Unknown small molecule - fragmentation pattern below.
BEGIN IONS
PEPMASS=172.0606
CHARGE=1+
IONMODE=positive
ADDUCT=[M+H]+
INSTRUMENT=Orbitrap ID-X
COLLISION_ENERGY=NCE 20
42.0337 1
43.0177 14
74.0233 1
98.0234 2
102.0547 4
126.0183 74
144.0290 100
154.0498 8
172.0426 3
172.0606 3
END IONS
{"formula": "C7H9NO4", "rdbe": "4", "smiles": "CCOc1oc(C)nc1C(=O)O", "name": "5-Ethoxy-2-methyloxazole-4-carboxylic acid"}
